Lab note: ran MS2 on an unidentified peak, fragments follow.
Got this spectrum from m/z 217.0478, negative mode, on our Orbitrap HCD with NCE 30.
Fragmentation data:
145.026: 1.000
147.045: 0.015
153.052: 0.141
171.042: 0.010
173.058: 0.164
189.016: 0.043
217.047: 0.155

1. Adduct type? [M-H]-
2. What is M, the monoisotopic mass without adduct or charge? 218.0555
3. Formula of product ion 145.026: C7H4F3-
4. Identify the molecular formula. C10H9F3O2
5. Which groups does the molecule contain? carboxylic acid, benzene ring, trifluoromethyl
6. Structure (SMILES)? O=C(O)CCc1cccc(C(F)(F)F)c1
